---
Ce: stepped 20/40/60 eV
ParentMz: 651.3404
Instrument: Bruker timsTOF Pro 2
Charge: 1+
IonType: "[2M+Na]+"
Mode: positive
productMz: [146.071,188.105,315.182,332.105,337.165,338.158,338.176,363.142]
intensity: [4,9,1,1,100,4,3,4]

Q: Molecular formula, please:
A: C17H22N4O2
Q: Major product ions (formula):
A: 188.105 C10H15NNaO+
Q: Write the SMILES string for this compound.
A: Cc1nccc(CNC(=O)NCc2ccccc2OC(C)C)n1
